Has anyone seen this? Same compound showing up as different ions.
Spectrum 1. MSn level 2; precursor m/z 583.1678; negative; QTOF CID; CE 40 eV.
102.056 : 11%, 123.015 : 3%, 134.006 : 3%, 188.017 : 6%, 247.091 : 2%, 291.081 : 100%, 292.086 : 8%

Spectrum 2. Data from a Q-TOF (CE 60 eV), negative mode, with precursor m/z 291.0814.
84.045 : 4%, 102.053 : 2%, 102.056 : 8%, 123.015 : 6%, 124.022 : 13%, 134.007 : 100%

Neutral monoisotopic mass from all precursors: 292.0875 from 583.1678 as [2M-H]-, 292.0887 from 291.0814 as [M-H]-.
formula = C14H16N2O3S
fragments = from the [2M-H]- precursor, 291.081 C14H15N2O3S-; 188.017 C10H6NOS-; 102.056 C4H8NO2-
smiles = C(CNC(=O)CCc1nc2ccccc2s1)CC(=O)O
